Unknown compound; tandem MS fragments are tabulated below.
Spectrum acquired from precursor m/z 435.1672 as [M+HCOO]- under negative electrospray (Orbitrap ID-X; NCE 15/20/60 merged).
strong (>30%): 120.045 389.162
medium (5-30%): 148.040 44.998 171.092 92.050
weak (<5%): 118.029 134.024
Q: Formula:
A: C22H22N4O3
Q: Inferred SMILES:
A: Cc1nn(CCNC(=O)Cn2c(=O)oc3ccccc32)c(C)c1-c1ccccc1
